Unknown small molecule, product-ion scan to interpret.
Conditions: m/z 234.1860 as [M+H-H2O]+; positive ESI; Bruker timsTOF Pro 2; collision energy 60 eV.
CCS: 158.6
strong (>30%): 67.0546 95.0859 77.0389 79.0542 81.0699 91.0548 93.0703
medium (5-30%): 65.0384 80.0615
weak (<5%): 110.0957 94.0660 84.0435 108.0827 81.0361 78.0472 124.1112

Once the [M+H-H2O]+ adduct is accounted for, M = 234.1860 + 17.0033 = 251.1893 Da.
Filtering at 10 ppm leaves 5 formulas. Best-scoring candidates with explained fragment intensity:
C12H26FNO3 -1.5 ppm, 11%
C15H25NO2 +3.0 ppm, 100%
C8H22FN7O +9.2 ppm, 53%
The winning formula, C15H25NO2, shows a +3.0 ppm deviation and RDBE 4.
Major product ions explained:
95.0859 C7H11+, loss of C8H13NO
93.0703 C7H9+, loss of C8H15NO
91.0548 C7H7+, loss of C8H17NO
81.0699 C6H9+, loss of C9H15NO
79.0542 C6H7+, loss of C9H17NO
77.0389 C6H5+, loss of C9H19NO
67.0546 C5H7+, loss of C10H17NO
The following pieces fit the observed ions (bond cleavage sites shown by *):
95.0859 *CC1=CCCCC1
93.0703 *CC1=CCCCC1
81.0699 *C1=CCCCC1
79.0542 *C1=CCCCC1
All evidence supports C15H25NO2 with the connectivity O=C(CC1=CCCCC1)NCC1CCCC(O)C1.
